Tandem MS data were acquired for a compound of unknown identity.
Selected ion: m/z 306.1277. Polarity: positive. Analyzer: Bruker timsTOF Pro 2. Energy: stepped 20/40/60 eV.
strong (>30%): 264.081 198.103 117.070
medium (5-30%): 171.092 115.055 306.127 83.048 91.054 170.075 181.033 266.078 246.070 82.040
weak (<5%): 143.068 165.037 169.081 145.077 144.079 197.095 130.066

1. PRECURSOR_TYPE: [M+H]+
2. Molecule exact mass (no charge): 305.1198
3. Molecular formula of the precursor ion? C15H20N3O2S+
4. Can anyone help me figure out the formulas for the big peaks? 264.081 C12H14N3O2S+; 246.070 C12H12N3OS+; 181.033 C9H9O2S+; 117.070 C9H9+; 115.055 C9H7+; 91.054 C7H7+; 82.040 C3H4N3+
5. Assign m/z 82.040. C3H4N3+
6. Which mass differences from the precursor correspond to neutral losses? C3H6 (propene) to 264.081
7. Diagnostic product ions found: 91.054 = benzyl/tropylium
8. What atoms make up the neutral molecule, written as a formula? C15H19N3O2S
9. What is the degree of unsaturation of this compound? 8
10. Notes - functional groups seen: aniline nitrogen; sulfonamide; benzene ring; pyrazole
11. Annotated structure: CC(C)n1nccc1NS(=O)(=O)c1ccc2c(c1)CCC2
